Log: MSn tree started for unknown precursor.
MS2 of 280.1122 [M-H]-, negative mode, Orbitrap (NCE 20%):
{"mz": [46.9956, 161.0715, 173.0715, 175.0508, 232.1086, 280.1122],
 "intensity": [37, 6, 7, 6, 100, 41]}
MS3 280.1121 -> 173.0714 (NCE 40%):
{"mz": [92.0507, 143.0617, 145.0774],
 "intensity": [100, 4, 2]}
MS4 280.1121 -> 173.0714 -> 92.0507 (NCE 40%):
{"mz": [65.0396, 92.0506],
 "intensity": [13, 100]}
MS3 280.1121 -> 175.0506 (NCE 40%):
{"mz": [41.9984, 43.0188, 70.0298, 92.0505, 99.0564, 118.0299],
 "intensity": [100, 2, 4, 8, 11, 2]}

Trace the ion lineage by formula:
C13H18N3O2S- -(C3H9NOS)-> C10H9N2O- -(C4H3NO)-> C6H6N-
C13H18N3O2S- -(C4H11NS)-> C9H7N2O2-
{"formula": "C13H19N3O2S", "smiles": "CNC(=O)c1cccc(NC(=O)C(N)CCSC)c1"}
